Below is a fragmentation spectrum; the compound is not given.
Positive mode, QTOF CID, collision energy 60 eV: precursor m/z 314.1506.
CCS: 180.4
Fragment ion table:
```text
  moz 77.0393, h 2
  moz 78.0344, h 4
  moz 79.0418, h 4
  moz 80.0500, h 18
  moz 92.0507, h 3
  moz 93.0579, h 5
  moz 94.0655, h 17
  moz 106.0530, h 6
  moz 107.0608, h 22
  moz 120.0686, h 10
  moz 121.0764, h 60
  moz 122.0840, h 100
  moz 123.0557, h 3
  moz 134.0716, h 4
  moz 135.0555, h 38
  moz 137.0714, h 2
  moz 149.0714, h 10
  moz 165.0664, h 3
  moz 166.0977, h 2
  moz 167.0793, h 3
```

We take [M+H]+, so the intact neutral weighs 314.1506 - 1.0073 = 313.1433 Da.
With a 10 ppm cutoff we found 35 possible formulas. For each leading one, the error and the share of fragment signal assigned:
C14H20FN3O4 -1.5 ppm, 99%
C17H19N3O3 +2.2 ppm, 98%
C11H20N7O2P +5.5 ppm, 98%
C10H16FN9O2 +7.1 ppm, 99%
Tied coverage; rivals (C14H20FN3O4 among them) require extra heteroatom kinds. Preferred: C17H19N3O3, +2.2 ppm, RDBE 10.
Major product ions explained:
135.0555 C7H7N2O+, loss of C10H13NO2
122.0840 C7H10N2+, loss of C10H10NO3
121.0764 C7H9N2+, loss of C10H11NO3
107.0608 C6H7N2+, loss of C11H13NO3
80.0500 C5H6N+, loss of C12H14N2O3
Parts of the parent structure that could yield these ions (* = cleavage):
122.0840 *c1ccc(N(C)C)nc1
121.0764 *c1ccc(N(C)C)nc1
80.0500 *c1ccc(*)nc1
Final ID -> CN(C)c1ccc(C(=O)NC(Cc2ccccc2)C(=O)O)cn1 | C17H19N3O3
